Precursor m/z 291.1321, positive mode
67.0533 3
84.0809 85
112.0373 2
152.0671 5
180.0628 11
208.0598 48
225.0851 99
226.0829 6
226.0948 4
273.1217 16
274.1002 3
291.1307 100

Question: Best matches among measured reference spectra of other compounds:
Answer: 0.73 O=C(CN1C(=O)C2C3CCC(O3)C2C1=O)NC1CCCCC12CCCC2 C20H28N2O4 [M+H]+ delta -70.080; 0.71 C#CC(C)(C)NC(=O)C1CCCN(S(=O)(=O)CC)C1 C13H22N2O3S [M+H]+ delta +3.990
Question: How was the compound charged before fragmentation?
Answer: [M+H-H2O]+
Question: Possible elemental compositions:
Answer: C14H23F2O3P (+0.3 ppm), C16H21FN2OS (-1.5 ppm), C13H19F3N2O3 (+2.0 ppm), C12H25N2O3PS (+9.9 ppm); 35 CHNOPSFCl formulas within 10 ppm
Question: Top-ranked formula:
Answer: C13H19F3N2O3
Question: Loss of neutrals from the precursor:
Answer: H2O (water) to 273.1217
Question: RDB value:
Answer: 4
Question: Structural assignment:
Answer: CC1(O)CC(NC(=O)C2CCCN(CC(F)(F)F)C2=O)C1
Question: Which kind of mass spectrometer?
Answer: Bruker timsTOF Pro 2
Question: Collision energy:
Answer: 20 eV
Question: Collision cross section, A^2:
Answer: 159.7
